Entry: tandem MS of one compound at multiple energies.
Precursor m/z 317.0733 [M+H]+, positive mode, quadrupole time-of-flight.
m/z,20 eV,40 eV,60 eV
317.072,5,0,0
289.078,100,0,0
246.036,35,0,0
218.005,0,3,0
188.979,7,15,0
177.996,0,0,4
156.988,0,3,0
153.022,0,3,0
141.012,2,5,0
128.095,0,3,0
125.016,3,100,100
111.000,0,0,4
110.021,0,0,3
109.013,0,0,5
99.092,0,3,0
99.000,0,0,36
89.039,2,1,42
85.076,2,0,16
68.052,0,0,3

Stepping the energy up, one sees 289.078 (C12H18ClN2O2S+) lose its lead to 125.016 (C7H6Cl+).
1. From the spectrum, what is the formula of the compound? C13H17ClN2O3S
2. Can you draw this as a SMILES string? Cc1cccc(Cl)c1S(=O)(=O)N1CCCNC(=O)C1C
